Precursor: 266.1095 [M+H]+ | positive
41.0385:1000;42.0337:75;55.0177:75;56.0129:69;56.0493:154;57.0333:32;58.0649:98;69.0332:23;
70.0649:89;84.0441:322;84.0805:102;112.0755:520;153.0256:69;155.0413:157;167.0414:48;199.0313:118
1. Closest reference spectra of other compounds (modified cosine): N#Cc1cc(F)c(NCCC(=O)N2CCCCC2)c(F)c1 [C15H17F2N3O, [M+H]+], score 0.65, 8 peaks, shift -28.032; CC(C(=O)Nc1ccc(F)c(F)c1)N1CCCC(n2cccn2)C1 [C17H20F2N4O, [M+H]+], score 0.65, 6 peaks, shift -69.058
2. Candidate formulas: C13H13F2N3O (-1.7 ppm), C8H19N5OS2 (-3.3 ppm), C6H10F3N9 (+4.1 ppm), C15H17ClFN (-4.3 ppm); 8 CHNOPSFCl formulas within 5 ppm
3. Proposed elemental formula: C13H13F2N3O
4. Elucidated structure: O=C(CCn1cnc2cc(F)c(F)cc21)NC1CC1
5. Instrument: Orbitrap ID-X
6. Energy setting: NCE 60
